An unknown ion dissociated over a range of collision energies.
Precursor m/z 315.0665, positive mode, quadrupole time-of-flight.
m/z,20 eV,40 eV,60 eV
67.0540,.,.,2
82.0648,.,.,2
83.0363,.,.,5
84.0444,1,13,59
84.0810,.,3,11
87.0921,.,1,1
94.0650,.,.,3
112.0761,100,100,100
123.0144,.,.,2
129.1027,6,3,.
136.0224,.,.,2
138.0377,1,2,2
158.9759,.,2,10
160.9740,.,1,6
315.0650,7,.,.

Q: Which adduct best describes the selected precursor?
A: [M+H]+
Q: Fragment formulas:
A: 112.0761 C6H10NO+; 84.0810 C5H10N+; 84.0444 C4H6NO+
Q: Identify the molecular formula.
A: C14H16Cl2N2O2
Q: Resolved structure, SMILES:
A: CCN1CC(NC(=O)Cc2ccc(Cl)c(Cl)c2)CC1=O
